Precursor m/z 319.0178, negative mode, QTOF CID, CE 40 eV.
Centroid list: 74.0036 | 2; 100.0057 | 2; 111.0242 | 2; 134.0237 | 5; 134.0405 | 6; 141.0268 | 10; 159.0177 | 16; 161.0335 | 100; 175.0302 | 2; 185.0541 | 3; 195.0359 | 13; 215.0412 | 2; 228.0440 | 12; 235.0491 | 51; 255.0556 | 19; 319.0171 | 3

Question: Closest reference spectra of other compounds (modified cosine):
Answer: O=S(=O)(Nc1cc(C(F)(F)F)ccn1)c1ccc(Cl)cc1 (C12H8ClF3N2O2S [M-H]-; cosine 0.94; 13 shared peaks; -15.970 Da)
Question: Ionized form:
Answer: [M-H]-
Question: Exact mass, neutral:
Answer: 320.0243
Question: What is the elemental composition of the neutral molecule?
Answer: C12H8F4N2O2S
Question: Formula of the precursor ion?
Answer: C12H7F4N2O2S-
Question: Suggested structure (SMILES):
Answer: O=S(=O)(Nc1cc(C(F)(F)F)ccn1)c1cccc(F)c1
